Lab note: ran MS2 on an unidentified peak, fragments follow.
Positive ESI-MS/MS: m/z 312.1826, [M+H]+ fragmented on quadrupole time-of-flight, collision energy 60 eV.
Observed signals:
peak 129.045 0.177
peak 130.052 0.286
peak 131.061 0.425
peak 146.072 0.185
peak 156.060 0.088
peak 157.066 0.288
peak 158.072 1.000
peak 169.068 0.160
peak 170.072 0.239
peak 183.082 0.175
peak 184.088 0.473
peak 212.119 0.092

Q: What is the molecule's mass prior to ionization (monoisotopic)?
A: 311.1746
Q: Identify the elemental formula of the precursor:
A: C17H22N5O+
Q: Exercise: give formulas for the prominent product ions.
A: 212.119 C13H14N3+, 184.088 C11H10N3+, 170.072 C10H8N3+, 158.072 C9H8N3+, 146.072 C8H8N3+, 131.061 C8H7N2+, 130.052 C8H6N2+, 129.045 C8H5N2+
Q: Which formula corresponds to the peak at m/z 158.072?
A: C9H8N3+
Q: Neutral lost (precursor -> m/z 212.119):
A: C4H8N2O
Q: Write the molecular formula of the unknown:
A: C17H21N5O
Q: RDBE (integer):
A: 10
Q: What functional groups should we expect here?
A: lactam; secondary amine; aniline nitrogen; pyridine; piperidine; piperazine
Q: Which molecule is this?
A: 1-[1-(1,6-naphthyridin-4-yl)piperidin-3-yl]piperazin-2-one
Q: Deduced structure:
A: C1CNCC(=O)N1C1CCCN(c2ccnc3ccncc23)C1
